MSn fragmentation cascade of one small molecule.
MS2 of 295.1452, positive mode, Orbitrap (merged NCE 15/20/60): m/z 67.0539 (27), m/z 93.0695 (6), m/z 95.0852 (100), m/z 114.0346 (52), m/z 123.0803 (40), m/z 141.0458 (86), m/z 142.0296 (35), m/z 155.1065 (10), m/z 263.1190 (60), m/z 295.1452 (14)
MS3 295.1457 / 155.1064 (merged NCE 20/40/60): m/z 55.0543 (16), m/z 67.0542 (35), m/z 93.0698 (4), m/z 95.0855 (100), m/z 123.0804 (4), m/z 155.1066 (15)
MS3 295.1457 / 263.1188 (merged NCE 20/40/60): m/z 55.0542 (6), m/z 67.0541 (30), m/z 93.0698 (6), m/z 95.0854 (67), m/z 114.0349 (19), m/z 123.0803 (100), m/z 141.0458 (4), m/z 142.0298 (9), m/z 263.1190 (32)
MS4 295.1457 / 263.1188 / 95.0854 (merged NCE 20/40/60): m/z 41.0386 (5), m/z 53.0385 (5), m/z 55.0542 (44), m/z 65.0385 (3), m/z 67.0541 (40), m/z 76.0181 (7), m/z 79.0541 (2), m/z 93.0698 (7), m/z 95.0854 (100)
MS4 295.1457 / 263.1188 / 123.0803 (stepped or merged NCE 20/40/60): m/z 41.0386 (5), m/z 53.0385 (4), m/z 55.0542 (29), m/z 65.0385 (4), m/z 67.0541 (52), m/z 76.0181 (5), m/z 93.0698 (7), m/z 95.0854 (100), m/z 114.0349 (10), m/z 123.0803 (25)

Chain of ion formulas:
C15H20FN2O3+, minus C6H5FN2O gives C9H15O2+
C15H20FN2O3+, minus CH4O gives C14H16FN2O2+, minus C7H5FN2O2 gives C7H11+
C15H20FN2O3+, minus CH4O gives C14H16FN2O2+, minus C6H5FN2O gives C8H11O+
- Which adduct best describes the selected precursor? [M+H]+
- Which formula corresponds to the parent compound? C15H19FN2O3
- Any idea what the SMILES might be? COC(=O)C1CCCCC1(C)NC(=O)c1ccc(F)cn1
